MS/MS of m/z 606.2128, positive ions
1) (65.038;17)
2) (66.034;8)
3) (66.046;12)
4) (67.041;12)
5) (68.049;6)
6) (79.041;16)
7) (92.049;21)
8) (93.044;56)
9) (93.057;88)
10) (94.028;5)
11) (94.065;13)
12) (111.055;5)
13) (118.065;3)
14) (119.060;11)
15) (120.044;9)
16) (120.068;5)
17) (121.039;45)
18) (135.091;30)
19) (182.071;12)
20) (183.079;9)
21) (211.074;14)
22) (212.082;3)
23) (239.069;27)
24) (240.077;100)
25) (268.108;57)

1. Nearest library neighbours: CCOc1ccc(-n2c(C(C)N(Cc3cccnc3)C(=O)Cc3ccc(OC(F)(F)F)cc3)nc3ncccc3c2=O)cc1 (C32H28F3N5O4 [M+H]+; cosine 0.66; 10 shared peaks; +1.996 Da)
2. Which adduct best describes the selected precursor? [M+H]+
3. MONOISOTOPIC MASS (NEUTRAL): 605.2050
4. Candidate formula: C32H27F4N5O3
5. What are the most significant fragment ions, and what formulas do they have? 268.108 C15H14N3O2+; 240.077 C13H10N3O2+; 135.091 C8H11N2+; 92.049 C6H6N+; 65.038 C5H5+
6. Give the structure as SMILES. CCOc1ccc(-n2c(C(C)N(Cc3cccnc3)C(=O)Cc3ccc(F)c(C(F)(F)F)c3)nc3ncccc3c2=O)cc1
7. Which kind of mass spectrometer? Orbitrap ID-X, MSn scans merged into one pseudo-MS2
8. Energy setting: NCE 20/30/40/60 merged
